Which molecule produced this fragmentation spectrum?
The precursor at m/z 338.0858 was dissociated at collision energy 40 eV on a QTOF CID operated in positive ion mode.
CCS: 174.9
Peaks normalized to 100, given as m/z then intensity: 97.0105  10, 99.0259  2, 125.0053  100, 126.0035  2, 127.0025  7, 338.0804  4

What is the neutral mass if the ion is [M+Na]+? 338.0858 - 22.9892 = 315.0966 Da.
Accurate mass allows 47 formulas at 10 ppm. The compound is C14H21NO3S2 (+0.9 ppm, 5 rings plus double bonds).
MS2 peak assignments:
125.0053 C6H5OS+, loss of C8H16NNaO2S
97.0105 C5H5S+, loss of C9H16NNaO3S
Fragments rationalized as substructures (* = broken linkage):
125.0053 *C(=O)c1cscc1C
97.0105 *c1cscc1C
The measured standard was N-(2-methanesulfonylcyclohexyl)-N,4-dimethylthiophene-3-carboxamide (C14H21NO3S2), SMILES Cc1cscc1C(=O)N(C)C1CCCCC1S(C)(=O)=O.
